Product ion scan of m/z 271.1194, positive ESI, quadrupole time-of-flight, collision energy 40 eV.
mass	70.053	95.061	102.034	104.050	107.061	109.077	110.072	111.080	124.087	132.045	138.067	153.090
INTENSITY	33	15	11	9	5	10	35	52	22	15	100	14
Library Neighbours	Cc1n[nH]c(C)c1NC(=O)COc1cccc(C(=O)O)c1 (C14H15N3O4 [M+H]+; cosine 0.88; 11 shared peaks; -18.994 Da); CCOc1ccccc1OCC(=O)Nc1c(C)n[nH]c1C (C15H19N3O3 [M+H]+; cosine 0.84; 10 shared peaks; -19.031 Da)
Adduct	[M+H]+
Candidate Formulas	C14H14N4O2 (+1.7 ppm), C11H18ClF3N2 (+3.9 ppm), C13H19ClN2O2 (-5.1 ppm), C9H14F4N4O (+6.5 ppm); 22 CHNOPSFCl formulas within 10 ppm
Formula	C14H14N4O2
Fragments	138.067 C6H8N3O+; 132.045 C8H6NO+; 124.087 C6H10N3+; 110.072 C5H8N3+; 104.050 C7H6N+; 102.034 C7H4N+; 95.061 C5H7N2+
Smiles	Cc1n[nH]c(C)c1NC(=O)COc1ccccc1C#N
Name	2-(2-cyanophenoxy)-N-(3,5-dimethyl-1H-pyrazol-4-yl)acetamide
